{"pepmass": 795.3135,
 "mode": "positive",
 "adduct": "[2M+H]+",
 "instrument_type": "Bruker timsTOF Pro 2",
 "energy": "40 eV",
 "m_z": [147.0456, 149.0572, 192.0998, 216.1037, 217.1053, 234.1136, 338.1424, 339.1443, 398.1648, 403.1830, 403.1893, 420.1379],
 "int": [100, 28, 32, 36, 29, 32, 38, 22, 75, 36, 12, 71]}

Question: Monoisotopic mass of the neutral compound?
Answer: 397.1525
Question: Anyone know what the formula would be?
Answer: C22H23NO6
Question: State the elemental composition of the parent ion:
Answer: C44H47N2O12+
Question: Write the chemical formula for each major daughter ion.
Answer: 234.1136 C13H16NO3+; 216.1037 C13H14NO2+; 147.0456 C9H7O2+
Question: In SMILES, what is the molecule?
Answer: COc1cc2c(cc1OC)C(CC(=O)O)N(C(=O)c1ccc3c(c1)CCO3)CC2
Question: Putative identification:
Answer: 2-[2-(2,3-dihydro-1-benzofuran-5-carbonyl)-6,7-dimethoxy-1,2,3,4-tetrahydroisoquinolin-1-yl]acetic acid
